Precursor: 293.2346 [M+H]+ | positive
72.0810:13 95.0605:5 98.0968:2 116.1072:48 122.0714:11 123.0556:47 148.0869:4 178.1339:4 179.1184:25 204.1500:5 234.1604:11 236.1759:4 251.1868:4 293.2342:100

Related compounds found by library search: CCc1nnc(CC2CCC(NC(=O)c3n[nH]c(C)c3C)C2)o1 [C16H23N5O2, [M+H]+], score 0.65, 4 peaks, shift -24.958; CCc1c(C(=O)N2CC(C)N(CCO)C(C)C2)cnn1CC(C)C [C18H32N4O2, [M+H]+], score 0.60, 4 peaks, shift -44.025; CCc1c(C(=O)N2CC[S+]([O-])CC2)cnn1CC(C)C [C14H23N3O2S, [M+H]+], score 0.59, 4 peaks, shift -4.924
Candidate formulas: C15H33ClN2O (-2.8 ppm), C16H28N4O (+3.5 ppm), C15H32O5 (+8.0 ppm), C13H32N4OS (-8.1 ppm); 7 CHNOPSFCl formulas within 10 ppm
Which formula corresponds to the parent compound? C16H28N4O
Inferred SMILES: CCc1c(C(=O)NC2CN(C(C)C)C2)cnn1CC(C)C
Instrument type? Bruker timsTOF Pro 2
Energy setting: stepped 20/40/60 eV
CCS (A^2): 176.8
